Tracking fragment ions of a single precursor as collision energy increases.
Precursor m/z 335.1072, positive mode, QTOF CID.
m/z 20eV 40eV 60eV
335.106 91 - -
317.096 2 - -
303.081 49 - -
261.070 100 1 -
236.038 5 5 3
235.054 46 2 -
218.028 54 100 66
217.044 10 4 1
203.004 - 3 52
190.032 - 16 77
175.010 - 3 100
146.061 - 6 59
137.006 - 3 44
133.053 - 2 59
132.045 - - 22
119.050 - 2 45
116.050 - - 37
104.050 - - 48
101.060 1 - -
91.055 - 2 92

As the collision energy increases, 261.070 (C13H13N2O2S+) gives way to 175.010 (C9H5NOS+) as the dominant ion.
Adduct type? [M+H]+
Annotated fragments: 303.081 C15H15N2O3S+; 261.070 C13H13N2O2S+; 235.054 C11H11N2O2S+; 218.028 C11H8NO2S+; 203.004 C10H5NO2S+; 190.032 C10H8NOS+; 175.010 C9H5NOS+; 91.055 C7H7+
State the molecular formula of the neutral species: C16H18N2O4S
Top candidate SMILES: COC(=O)CC(C)NC(=O)c1csc(-c2ccccc2OC)n1
